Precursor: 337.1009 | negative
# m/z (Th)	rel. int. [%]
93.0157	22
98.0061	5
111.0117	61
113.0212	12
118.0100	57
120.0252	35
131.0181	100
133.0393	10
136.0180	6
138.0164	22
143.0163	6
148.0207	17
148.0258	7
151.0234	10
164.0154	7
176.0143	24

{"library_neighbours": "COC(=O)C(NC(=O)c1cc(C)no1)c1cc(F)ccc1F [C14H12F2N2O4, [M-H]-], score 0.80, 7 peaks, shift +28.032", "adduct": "[M-H]-", "neutral_mass": "338.1078", "formula": "C16H16F2N2O4", "precursor_ion": "C16H15F2N2O4-", "fragments": "164.0154 C8H3FNO2-, 148.0207 C8H3FNO-, 138.0164 C7H2F2N-, 133.0393 C7H5N2O-, 120.0252 C7H3FN-, 118.0100 C7HFN-, 113.0212 C6H3F2-", "smiles": "COC(=O)C(NC(=O)c1cc(C(C)C)no1)c1ccc(F)cc1F", "instrument": "Bruker timsTOF Pro 2", "collision_energy": "60 eV", "ccs": "183.7"}
